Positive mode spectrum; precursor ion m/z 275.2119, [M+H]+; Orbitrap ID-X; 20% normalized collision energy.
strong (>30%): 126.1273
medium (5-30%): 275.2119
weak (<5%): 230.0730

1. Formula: C17H26N2O
2. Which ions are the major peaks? 126.1273 C8H16N+
3. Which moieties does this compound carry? amide; tertiary amine; benzene ring; piperidine
4. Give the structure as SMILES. CCCN1CCCCC1C(=O)Nc1c(C)cccc1C
5. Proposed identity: Ropivacaine
